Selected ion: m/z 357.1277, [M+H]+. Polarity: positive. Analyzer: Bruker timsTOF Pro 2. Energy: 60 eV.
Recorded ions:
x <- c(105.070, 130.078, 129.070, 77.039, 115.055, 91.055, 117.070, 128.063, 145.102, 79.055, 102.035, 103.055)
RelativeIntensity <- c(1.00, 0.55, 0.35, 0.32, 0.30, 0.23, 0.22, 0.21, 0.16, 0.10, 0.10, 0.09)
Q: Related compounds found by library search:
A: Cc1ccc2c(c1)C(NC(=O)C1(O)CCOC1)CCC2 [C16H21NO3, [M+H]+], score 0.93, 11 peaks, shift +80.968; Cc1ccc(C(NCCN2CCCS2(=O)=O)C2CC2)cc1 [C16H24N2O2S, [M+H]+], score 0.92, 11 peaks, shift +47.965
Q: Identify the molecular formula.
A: C19H20N2O3S
Q: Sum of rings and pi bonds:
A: 11
Q: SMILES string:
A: Cc1cccc(C2CCCN2S(=O)(=O)Cc2noc3ccccc23)c1
